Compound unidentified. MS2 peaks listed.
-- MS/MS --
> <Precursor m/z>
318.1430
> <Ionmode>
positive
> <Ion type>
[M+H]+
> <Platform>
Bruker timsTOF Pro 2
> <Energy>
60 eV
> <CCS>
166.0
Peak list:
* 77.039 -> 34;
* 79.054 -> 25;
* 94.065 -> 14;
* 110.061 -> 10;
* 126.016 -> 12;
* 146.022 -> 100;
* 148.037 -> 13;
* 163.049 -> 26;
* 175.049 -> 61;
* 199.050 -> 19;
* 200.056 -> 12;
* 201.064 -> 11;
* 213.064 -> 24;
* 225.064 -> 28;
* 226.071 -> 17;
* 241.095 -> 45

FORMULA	C14H18F3N3O2
SMILES	CNC(=O)CC1(O)CCCN(c2ccc(C(F)(F)F)cn2)C1
